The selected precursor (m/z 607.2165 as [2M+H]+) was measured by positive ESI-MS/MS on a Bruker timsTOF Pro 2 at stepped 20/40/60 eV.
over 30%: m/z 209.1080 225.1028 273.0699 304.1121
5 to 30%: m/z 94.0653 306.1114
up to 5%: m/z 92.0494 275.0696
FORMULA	C15H17N3O2S
FRAGMENTS	209.1080 C14H13N2+, 94.0653 C6H8N+, 92.0494 C6H6N+
GROUPS	aniline nitrogen, sulfonamide, benzene ring, pyridine
SMILES	c1ncccc1CN1CCc2cc(S(=O)(=O)NC)ccc21
